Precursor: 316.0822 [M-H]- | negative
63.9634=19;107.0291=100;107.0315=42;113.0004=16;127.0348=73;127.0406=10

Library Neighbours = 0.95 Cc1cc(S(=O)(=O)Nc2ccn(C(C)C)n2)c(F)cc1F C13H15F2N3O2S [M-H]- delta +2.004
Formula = C14H17F2NO3S
Fragments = 127.0348 C7H5F2-; 107.0291 C7H4F-; 63.9634 O2S-
Smiles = CC1(C)CN(C(=O)Cc2cc(F)ccc2F)CCS1(=O)=O
Instrument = Bruker timsTOF Pro 2
Collision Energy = 60 eV
Ccs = 169.1
